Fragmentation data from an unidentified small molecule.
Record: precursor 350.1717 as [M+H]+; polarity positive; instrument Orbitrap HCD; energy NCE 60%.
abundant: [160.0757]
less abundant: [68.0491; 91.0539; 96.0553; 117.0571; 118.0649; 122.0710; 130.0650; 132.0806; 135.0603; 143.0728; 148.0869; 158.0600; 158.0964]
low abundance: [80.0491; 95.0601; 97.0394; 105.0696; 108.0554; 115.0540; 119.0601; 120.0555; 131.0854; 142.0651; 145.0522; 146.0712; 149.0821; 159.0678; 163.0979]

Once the [M+H]+ adduct is accounted for, M = 350.1717 - 1.0073 = 349.1644 Da.
26 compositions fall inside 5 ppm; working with C18H19N7O (-2.0 ppm; RDBE 13).
Product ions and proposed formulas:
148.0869 C8H10N3+, loss of C10H10N4O
122.0710 C6H8N3+, loss of C12H12N4O
96.0553 C4H6N3+, loss of C14H14N4O
91.0539 C7H7+, loss of C11H13N7O
68.0491 C4H6N+, loss of C14H14N6O
This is 2-{4-[1-(4-methylphenyl)-1H-1,2,3-triazole-4-carbonyl]piperazin-1-yl}pyrimidine (C18H19N7O): Cc1ccc(-n2cc(C(=O)N3CCN(c4ncccn4)CC3)nn2)cc1
